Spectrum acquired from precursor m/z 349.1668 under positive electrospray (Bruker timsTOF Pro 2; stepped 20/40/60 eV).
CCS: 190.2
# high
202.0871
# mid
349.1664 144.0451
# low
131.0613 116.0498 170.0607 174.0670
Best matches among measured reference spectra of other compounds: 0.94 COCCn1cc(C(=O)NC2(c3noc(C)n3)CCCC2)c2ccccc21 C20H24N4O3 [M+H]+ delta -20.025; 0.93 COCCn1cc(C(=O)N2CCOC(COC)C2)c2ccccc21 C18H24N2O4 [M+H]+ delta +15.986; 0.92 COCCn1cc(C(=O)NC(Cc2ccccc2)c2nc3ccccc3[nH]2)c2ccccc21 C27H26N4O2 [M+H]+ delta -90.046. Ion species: [M+H]+. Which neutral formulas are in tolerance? C20H20N4O2 (+2.6 ppm), C12H24F4N4OS (-3.4 ppm), C11H27Cl2FN6O (-3.5 ppm), C11H26ClFN4O5 (+5.6 ppm), C15H18F2N8 (-7.8 ppm); 60 CHNOPSFCl formulas within 10 ppm. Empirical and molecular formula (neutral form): C20H20N4O2. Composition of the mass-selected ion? C20H21N4O2+. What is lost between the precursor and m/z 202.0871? C8H9N3. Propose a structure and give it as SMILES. COCCn1cc(C(=O)NCc2cn3ccccc3n2)c2ccccc21.
